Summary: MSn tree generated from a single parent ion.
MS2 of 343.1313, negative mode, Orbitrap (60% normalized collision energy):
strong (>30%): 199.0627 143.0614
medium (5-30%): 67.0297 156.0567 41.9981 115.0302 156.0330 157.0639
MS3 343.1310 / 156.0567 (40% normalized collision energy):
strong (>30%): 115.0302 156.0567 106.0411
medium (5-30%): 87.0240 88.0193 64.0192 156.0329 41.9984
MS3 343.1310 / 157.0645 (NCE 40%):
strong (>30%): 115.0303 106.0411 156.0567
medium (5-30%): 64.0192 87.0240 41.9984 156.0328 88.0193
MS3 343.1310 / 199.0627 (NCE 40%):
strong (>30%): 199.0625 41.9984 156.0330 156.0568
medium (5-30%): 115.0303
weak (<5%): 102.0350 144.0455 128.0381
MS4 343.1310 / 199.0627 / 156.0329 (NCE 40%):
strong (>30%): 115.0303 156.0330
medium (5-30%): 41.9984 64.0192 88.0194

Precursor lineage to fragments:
C19H15N6O-, minus C10H9N3O gives C9H6N3-
C19H15N6O-, minus C10H8N3O gives C9H7N3-
C19H15N6O-, minus C9H8N2 gives C10H7N4O-, minus CH3N2 gives C9H4N2O-
ADDUCT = [M-H]-
FORMULA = C19H16N6O
SMILES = Cc1nc(-c2cccc(NC(=O)c3ccc(-n4ccnc4)cc3)c2)n[nH]1
